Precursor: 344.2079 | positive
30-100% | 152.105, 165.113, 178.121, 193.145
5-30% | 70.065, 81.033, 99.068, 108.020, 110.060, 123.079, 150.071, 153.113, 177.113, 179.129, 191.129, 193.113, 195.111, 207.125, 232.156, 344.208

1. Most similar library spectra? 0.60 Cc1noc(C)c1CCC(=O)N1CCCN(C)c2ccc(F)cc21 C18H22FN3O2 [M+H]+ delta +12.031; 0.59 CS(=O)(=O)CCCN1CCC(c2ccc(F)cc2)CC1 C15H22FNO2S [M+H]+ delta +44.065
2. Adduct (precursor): [M+H]+
3. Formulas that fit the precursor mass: C18H25N5O2 (-0.6 ppm), C15H29ClF3N3 (+1.2 ppm), C13H26ClN9 (+1.9 ppm), C15H26FN5O3 (-3.9 ppm), C15H31F2NO3S (+3.9 ppm); 14 CHNOPSFCl formulas within 5 ppm
4. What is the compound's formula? C18H25N5O2
5. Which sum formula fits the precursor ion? C18H26N5O2+
6. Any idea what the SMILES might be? N1(C(=O)CCc2c(C)noc2C)CCC(c2nc(C3CC3)n[nH]2)CC1
7. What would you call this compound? 1-[4-(5-CYCLOPROPYL-4H-1,2,4-TRIAZOL-3-YL)PIPERIDIN-1-YL]-3-(3,5-DIMETHYL-1,2-OXAZOL-4-YL)PROPAN-1-ONE
8. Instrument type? Orbitrap ID-X
9. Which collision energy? 45% (normalized)
